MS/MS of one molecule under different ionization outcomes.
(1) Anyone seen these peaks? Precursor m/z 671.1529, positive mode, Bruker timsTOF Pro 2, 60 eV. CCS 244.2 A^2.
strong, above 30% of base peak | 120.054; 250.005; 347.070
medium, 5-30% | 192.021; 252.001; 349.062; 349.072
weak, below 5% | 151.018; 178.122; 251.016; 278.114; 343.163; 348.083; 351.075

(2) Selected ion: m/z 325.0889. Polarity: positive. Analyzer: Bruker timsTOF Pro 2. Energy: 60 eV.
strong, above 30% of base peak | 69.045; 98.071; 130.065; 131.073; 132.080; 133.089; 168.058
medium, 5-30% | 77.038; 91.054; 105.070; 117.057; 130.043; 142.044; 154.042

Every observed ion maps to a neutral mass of 324.0818 from 671.1529 as [2M+Na]+; 324.0816 from 325.0889 as [M+H]+.
- Molecular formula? C14H17ClN4OS
- List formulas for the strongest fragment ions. from the [M+H]+ precursor, 133.089 C9H11N+, 132.080 C9H10N+, 131.073 C9H9N+, 130.065 C9H8N+, 98.071 C4H8N3+
- Predicted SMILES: Cc1cc(C)c(NC(=O)CSc2nnc(C)n2C)c(Cl)c1
- Assigned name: N-(2-chloro-4,6-dimethylphenyl)-2-[(4,5-dimethyl-4H-1,2,4-triazol-3-yl)sulfanyl]acetamide
